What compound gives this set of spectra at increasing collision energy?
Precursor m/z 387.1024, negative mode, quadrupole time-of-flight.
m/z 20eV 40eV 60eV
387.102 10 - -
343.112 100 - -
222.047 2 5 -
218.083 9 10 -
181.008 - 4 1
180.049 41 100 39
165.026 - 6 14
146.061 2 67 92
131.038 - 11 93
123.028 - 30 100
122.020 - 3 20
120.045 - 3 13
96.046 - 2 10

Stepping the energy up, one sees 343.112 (C18H19N2O3S-) lose its lead to 123.028 (C7H7S-).
Question: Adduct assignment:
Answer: [M-H]-
Question: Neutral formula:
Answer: C19H20N2O5S
Question: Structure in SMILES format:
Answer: COc1ccc(CNC(=O)C2CC(=O)N(C)C2c2cccs2)cc1C(=O)O
